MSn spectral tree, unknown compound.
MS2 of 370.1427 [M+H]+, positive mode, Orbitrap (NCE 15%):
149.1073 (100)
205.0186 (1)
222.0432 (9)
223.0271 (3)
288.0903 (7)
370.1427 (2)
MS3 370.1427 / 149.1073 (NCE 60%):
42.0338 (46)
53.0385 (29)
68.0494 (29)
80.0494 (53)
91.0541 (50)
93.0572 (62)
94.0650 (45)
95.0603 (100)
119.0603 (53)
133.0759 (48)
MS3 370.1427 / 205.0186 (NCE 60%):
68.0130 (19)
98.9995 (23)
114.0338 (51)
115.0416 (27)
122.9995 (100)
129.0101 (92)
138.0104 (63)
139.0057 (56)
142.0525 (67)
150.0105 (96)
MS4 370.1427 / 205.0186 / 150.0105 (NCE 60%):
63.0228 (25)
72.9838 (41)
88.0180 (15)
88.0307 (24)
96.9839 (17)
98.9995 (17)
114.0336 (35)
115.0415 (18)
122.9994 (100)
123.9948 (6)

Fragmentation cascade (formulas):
C19H21ClN5O+, minus C10H8ClN3O gives C9H13N2+
Q: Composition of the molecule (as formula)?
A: C19H20ClN5O
Q: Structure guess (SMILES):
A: Cn1cc(C2CCCCN2C(=O)c2cn(-c3cccc(Cl)c3)cn2)cn1
